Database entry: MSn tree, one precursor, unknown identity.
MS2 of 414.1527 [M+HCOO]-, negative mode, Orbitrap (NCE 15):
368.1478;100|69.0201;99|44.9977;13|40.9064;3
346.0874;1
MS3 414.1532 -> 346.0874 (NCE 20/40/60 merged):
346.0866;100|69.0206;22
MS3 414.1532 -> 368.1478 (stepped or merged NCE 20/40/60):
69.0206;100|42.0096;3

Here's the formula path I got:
C18H20N7O5- -(CH2O2)-> C17H18N7O3-
1. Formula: C17H19N7O3
2. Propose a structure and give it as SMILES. CC12CCC(=O)N1c1ccccc1C(=O)N2CC(=O)NCCn1ncnn1
